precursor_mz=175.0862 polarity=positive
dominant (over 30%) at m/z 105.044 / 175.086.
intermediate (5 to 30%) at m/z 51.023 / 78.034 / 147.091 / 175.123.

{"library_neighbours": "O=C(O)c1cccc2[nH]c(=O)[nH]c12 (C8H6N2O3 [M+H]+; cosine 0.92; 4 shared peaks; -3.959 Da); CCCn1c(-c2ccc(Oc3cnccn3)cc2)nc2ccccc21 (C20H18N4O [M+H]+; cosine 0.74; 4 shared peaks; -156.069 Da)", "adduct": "[M+H-H2O]+", "formula": "C10H12N2O2", "neutral_losses": "CO (carbon monoxide) to 147.091", "smiles": "Nc1nc2c(cc1C(=O)O)CCCC2", "name": "2-amino-5,6,7,8-tetrahydroquinoline-3-carboxylic acid", "instrument": "Orbitrap ID-X, MSn scans merged into one pseudo-MS2", "collision_energy": "merged NCE 20/40/45/60"}
